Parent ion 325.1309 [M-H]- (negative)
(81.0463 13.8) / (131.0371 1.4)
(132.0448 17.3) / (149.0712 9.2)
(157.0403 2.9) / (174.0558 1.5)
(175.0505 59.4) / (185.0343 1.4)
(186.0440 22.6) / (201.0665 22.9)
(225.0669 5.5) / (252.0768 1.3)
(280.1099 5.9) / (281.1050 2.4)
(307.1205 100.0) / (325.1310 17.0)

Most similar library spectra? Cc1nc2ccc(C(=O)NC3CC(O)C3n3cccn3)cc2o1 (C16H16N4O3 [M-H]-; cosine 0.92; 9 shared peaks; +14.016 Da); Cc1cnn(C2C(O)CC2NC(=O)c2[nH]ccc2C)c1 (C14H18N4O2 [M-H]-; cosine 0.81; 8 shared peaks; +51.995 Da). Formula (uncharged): C17H18N4O3. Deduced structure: Cc1cnn(C2C(O)CC2NC(=O)c2ccc3nc(C)oc3c2)c1. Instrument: Bruker timsTOF Pro 2. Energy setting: stepped 20/40/60 eV. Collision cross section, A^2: 181.3.
